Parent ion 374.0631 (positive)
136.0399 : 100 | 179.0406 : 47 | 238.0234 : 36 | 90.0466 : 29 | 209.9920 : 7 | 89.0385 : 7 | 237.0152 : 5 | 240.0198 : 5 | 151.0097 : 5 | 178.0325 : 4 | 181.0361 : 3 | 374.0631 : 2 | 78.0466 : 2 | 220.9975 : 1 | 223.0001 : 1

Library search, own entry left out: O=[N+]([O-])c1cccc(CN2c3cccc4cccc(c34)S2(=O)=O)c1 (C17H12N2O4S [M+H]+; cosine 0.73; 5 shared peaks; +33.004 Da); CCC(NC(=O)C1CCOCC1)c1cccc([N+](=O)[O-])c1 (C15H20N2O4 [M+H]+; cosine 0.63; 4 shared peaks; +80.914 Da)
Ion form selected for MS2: [M+H]+
What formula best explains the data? C17H15N3O3S2
Compound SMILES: O=c1[nH]c(SCc2cccc([N+](=O)[O-])c2)nc2sc3c(c12)CCCC3
Which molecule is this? 5-{[(3-nitrophenyl)methyl]sulfanyl}-8-thia-4,6-diazatricyclo[7.4.0.0,2,7]trideca-1(9),2(7),5-trien-3-one
Instrument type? Bruker timsTOF Pro 2
CE: 40 eV
CCS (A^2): 182.9
